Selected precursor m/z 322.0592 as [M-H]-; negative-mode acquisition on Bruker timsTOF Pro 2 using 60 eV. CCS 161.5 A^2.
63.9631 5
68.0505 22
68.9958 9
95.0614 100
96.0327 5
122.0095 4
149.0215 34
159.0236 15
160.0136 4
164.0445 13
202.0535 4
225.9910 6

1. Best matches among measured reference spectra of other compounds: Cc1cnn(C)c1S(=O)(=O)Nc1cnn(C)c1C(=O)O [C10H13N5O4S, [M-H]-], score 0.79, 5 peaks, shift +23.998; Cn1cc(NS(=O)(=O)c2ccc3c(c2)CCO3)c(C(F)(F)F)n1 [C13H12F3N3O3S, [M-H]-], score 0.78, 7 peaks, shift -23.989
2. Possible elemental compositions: C10H12F3N5O2S (+0.3 ppm), C12H13ClF3N3O2 (+5.1 ppm), C12H10F5N3O2 (-8.8 ppm); 74 CHNOPSFCl formulas within 10 ppm
3. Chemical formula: C10H12F3N5O2S
4. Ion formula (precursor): C10H11F3N5O2S-
5. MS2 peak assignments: 225.9910 C5H3F3N3O2S-; 164.0445 C5H5F3N3-; 159.0236 C5H7N2O2S-; 95.0614 C5H7N2-; 68.9958 CF3-
6. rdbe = 6
7. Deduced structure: c1(C)cnn(C)c1S(=O)(=O)Nc1cn(C)nc1C(F)(F)F
